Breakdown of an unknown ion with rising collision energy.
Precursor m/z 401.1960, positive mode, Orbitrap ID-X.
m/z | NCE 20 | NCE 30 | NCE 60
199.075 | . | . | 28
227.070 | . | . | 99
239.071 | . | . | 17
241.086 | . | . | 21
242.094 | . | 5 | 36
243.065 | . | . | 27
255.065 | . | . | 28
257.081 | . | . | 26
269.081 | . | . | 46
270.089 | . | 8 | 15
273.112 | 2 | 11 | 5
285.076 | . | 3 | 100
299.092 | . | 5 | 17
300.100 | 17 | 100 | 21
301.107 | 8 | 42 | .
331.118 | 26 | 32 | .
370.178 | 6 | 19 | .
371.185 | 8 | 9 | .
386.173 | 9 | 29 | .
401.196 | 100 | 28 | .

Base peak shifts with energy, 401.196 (C23H29O6+) first, then 285.076 (C16H13O5+) at the top of the ramp.
1. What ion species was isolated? [M+H]+
2. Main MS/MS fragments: 386.173 C22H26O6+; 370.178 C22H26O5+; 331.118 C18H19O6+; 301.107 C17H17O5+; 300.100 C17H16O5+; 299.092 C17H15O5+; 285.076 C16H13O5+; 273.112 C16H17O4+
3. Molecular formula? C23H28O6
4. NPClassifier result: Shikimates and Phenylpropanoids; Lignans
5. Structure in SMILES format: COc1cc2c(c(OC)c1OC)-c1c(cc3c(c1OC)OCO3)CC(C)C(C)C2
6. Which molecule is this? Schisandrin B
